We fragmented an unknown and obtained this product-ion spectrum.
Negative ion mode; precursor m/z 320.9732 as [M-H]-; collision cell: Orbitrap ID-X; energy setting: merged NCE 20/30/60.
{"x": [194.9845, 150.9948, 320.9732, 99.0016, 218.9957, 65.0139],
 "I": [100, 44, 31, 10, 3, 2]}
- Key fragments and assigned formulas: 194.9845 C9H4ClO3-; 150.9948 C8H4ClO-; 99.0016 C3H3N2S-
- Identify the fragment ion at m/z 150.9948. C8H4ClO-
- What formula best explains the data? C13H7ClN2O4S
- Rings/DBs: 11
- Structure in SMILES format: O=C(Nc1nccs1)c1c(O)c2cc(Cl)ccc2oc1=O
